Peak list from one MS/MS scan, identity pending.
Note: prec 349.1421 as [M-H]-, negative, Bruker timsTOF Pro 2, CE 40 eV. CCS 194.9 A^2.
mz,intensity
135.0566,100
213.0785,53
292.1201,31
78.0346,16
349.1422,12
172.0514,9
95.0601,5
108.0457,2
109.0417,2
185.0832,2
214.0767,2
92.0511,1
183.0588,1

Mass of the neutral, [M-H]- basis: 349.1421 + 1.0073 = 350.1494 Da
Accurate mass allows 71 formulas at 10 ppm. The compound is C18H18N6O2 (+0.7 ppm, 13 rings plus double bonds).
Product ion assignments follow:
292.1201 C16H14N5O-, loss of C2H3NO
213.0785 C11H9N4O-, loss of C7H8N2O
135.0566 C7H7N2O-, loss of C11H10N4O
95.0601 C5H7N2-, loss of C13H10N4O2
78.0346 C5H4N-, loss of C13H13N5O2
Here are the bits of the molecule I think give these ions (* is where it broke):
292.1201 *c1ccc(C(=O)Nc2ccc(-n3nc(C)cc3C)nc2)cn1
213.0785 *C(=O)Nc1ccc(-n2nc(C)cc2C)nc1
135.0566 *c1ccc(C(=O)NC)nc1
95.0601 *n1nc(C)cc1C
Confirmed: N(C)C(=O)c1ccc(C(=O)Nc2ccc(-n3nc(C)cc3C)nc2)cn1 (C18H18N6O2).
